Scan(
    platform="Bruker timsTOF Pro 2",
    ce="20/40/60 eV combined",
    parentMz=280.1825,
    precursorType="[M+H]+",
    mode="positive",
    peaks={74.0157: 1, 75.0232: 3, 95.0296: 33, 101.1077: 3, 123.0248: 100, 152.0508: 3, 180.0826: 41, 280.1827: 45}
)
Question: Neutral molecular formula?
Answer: C15H22FN3O
Question: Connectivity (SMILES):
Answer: CN1CCN(CCCNC(=O)c2cccc(F)c2)CC1
